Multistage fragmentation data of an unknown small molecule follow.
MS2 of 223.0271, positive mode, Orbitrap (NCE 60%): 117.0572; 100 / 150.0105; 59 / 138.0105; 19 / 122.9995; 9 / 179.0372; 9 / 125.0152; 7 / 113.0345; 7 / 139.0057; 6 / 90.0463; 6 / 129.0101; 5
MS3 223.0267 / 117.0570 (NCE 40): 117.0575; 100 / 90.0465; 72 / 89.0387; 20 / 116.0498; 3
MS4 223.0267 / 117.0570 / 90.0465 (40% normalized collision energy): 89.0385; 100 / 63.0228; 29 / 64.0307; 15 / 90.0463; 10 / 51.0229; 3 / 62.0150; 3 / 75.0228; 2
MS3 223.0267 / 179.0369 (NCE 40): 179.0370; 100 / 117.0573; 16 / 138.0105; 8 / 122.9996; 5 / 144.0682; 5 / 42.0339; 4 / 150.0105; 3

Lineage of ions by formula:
C10H8ClN2O2+, minus CO2 gives C9H8ClN2+
So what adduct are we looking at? [M+H]+. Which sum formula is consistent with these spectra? C10H7ClN2O2. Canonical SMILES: O=C(O)c1cncn1-c1ccccc1Cl.
